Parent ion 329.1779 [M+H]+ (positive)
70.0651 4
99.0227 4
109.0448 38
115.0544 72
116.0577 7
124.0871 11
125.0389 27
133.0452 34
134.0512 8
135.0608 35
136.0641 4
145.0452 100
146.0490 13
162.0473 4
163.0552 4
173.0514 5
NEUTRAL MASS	328.1699
FORMULA	C18H21FN4O
FRAGMENTS	145.0452 C10H6F+; 135.0608 C9H8F+; 133.0452 C9H6F+; 115.0544 C9H7+; 109.0448 C7H6F+
DIAGNOSTIC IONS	109.0448 = fluorobenzyl
SMILES	CC(C)c1nnc2n1CCN(C(=O)C1CC1c1ccc(F)cc1)C2
INSTRUMENT	Bruker timsTOF Pro 2
COLLISION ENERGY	60 eV
CCS	183.6
